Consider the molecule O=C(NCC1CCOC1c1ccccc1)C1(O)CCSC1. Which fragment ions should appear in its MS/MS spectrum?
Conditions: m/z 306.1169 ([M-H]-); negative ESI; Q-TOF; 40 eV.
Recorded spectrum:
73.012(10); 74.990(6); 84.045(6); 85.012(6); 98.023(4); 101.007(88); 103.056(81); 119.050(23); 130.998(3); 131.050(100); 148.077(66); 174.056(5); 258.112(9); 258.118(9); 260.128(11); 278.084(3); 288.108(3)
Ion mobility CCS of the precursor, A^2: 174.3
